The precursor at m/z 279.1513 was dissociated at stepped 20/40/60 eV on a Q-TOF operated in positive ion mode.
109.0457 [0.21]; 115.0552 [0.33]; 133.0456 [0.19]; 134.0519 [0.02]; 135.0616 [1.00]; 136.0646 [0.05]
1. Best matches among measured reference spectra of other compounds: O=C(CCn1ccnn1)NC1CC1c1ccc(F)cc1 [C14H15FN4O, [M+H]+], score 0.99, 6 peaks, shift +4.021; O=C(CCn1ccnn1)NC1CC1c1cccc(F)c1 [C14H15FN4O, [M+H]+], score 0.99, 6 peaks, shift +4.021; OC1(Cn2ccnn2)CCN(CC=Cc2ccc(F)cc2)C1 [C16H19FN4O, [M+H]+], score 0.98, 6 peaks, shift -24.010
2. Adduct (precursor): [M+H]+
3. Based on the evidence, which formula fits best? C15H19FN2O2
4. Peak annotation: 135.0616 C9H8F+, 133.0456 C9H6F+, 109.0457 C7H6F+
5. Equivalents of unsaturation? 7
6. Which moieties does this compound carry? amide, tertiary amine, benzene ring, morpholine, aryl fluoride
7. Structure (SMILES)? CC1OCCN(CC=Cc2ccc(F)cc2)C1C(N)=O
8. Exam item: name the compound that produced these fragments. (2R,3S)-4-[3-(4-fluorophenyl)prop-2-en-1-yl]-2-methylmorpholine-3-carboxamide
